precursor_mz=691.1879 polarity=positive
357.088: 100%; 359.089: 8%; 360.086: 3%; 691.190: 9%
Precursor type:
[2M+Na]+
Formula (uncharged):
C16H18N2O4S
Which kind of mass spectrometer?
Bruker timsTOF Pro 2
Which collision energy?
20 eV
Collision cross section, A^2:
248.2
